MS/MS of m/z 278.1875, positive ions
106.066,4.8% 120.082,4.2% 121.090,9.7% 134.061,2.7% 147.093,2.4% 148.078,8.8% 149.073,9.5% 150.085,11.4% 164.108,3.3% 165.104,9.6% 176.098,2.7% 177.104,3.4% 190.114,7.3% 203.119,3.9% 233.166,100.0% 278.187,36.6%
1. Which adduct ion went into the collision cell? [M+H]+
2. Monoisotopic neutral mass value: 277.1790
3. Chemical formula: C15H23N3O2
4. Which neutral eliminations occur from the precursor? CH3NO (formamide (or NH3 + CO)) to 233.166
5. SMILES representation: c1nc(C(C)C)ccc1C(=O)NC(C(N)=O)C(C)(C)C
6. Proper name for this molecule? (2S)-3,3-dimethyl-2-{[6-(propan-2-yl)pyridin-3-yl]formamido}butanamide
7. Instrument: Bruker timsTOF Pro 2
8. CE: 20/40/60 eV combined
